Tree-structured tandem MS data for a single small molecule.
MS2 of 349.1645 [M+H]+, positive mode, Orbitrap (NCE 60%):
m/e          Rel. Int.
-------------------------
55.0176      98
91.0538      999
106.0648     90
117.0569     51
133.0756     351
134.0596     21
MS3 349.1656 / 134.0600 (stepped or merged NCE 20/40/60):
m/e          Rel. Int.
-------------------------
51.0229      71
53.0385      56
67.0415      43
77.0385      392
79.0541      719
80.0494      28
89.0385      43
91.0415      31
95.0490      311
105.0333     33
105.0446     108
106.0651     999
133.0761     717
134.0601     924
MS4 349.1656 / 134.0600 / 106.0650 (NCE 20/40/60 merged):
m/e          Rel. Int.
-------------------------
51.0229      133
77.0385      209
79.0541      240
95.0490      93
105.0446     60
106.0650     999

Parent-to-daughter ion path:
C20H21N4O2+, minus C12H13N3O gives C8H8NO+, minus CO gives C7H8N+
{"formula": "C20H20N4O2", "smiles": "Cc1ccc(NC(=O)N2CC(c3nc(Cc4ccccc4)no3)C2)cc1"}
